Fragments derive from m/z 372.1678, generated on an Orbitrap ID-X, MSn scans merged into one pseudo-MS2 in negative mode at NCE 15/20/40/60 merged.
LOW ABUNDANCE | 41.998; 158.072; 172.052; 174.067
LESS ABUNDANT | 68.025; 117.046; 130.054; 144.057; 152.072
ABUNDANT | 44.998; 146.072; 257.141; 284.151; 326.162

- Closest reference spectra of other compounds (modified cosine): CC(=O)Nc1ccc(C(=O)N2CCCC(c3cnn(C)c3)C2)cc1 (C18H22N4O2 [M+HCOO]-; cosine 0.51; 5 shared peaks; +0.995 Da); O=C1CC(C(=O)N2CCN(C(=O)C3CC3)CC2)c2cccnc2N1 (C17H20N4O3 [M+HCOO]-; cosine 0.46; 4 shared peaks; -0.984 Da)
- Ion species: [M+HCOO]-
- Possible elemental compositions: C17H21N5O2 (+0.2 ppm), C13H26FNO7 (+0.8 ppm), C11H27Cl2N7 (-2.8 ppm), C14H27F2NO3S (+5.0 ppm); 15 CHNOPSFCl formulas within 5 ppm
- Write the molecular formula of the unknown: C17H21N5O2
- DBE: 10
- Inferred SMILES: CC(=O)N1CCCCC1C(=O)NCc1cccc(-n2cncn2)c1
